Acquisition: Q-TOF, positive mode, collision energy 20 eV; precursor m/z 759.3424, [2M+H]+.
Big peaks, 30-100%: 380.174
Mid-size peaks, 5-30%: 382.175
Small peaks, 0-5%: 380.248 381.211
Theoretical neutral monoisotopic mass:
379.1663
Determine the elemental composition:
C19H26ClN3O3
